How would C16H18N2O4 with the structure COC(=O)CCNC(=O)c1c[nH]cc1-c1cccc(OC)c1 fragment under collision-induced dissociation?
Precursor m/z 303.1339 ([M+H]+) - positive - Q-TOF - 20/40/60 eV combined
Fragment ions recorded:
	200.071;100
	157.053;17
	129.058;14
	185.048;12
	172.076;10
	145.065;7
	102.046;5
	115.054;4
	142.065;2
	141.058;2
